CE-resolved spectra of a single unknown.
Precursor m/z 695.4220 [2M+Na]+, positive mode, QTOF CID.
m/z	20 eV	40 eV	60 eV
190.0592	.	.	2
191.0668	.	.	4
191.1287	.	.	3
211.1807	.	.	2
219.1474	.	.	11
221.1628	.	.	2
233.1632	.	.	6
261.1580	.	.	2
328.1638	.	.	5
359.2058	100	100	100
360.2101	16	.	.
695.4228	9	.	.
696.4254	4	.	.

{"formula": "C17H28N4O3", "smiles": "o1nc(NC(=O)CN(C)C2CCCN(CC(C)(C)C)C2=O)cc1C", "name": "2-{[1-(2,2-dimethylpropyl)-2-oxopiperidin-3-yl](methyl)amino}-N-(5-methyl-1,2-oxazol-3-yl)acetamide"}
